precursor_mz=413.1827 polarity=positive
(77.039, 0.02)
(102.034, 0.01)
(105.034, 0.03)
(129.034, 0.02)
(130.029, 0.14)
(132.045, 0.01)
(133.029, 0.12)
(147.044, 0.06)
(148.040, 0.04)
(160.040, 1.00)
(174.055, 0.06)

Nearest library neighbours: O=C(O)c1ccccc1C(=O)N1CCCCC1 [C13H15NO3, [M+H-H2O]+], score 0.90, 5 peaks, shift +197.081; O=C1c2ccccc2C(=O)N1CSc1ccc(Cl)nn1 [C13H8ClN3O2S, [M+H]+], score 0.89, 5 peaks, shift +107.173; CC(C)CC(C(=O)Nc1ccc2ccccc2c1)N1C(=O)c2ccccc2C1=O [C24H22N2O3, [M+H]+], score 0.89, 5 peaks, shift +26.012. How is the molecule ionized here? [M+H]+. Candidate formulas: C21H24N4O5 (+1.8 ppm), C15H29ClN4O7 (+7.1 ppm), C18H34Cl2N2O2S (+8.8 ppm); 134 CHNOPSFCl formulas within 10 ppm. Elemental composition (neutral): C21H24N4O5. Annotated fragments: 160.040 C9H6NO2+, 133.029 C8H5O2+, 130.029 C8H4NO+. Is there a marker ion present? 105.034 = benzoyl. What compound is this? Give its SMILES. CC(C)CC(C(=O)N1CCC2(CC1)NC(=O)NC2=O)N1C(=O)c2ccccc2C1=O. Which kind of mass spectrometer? Bruker timsTOF Pro 2. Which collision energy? 60 eV. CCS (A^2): 199.7.
